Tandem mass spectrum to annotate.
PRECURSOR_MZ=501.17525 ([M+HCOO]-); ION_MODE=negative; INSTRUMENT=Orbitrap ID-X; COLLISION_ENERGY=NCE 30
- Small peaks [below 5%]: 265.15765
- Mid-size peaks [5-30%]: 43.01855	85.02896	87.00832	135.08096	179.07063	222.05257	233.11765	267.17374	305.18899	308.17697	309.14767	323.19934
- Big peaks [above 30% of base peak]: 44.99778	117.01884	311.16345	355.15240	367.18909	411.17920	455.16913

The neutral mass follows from [M+HCOO]- as 501.17525 - 44.9982 = 456.1770 Da.
Accurate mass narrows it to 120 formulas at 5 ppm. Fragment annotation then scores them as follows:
C26H29FO4S 0.0 ppm, 100%
C18H25FN6O7 +0.4 ppm, 100%
C24H31F3OS2 +0.4 ppm, 100%
C25H28O8 -3.0 ppm, 100%
Tie-break: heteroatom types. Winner C25H28O8 (-3.0 ppm, RDBE 12); runner-up C26H29FO4S needs more element kinds.
Which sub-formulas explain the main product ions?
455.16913 C25H27O8-, loss of formic acid from the adduct (CH2O2)
411.17920 C24H27O6-, loss of C2H2O4
367.18909 C23H27O4-, loss of C3H2O6
355.15240 C21H23O5-, loss of C5H6O5
323.19934 C22H27O2-, loss of C4H2O8
311.16345 C20H23O3-, loss of C6H6O7
44.99778 CHO2-, loss of C25H28O8
Which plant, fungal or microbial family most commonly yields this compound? Trichocomaceae
Our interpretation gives Dehydroaustinol (C25H28O8): O=C1OC2(C)C(=C)C34C(=O)OC(C)C13OC1(C(=C)C3(C=CC(=O)OC3(C)C)CCC14C)C2O
